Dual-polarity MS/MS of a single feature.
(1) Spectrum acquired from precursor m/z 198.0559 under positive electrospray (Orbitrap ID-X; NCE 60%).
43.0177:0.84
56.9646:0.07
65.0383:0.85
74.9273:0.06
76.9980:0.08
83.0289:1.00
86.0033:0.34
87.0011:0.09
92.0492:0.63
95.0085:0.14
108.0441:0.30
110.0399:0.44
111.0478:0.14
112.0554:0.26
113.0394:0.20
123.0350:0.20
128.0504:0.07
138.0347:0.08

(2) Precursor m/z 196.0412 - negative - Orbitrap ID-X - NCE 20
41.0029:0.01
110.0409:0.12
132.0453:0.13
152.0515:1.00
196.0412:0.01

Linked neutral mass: 197.0486 from 198.0559 as [M+H]+, 197.0485 from 196.0412 as [M-H]-
Q: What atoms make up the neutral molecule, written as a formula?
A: C9H8FNO3
Q: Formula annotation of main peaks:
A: from the [M+H]+ precursor, 112.0554 C6H7FN+, 110.0399 C6H5FN+, 108.0441 C6H6NO+, 92.0492 C6H6N+, 43.0177 C2H3O+
Q: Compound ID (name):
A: 5-acetamido-2-fluorobenzoic acid
Q: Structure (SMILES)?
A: CC(=O)Nc1ccc(F)c(C(=O)O)c1
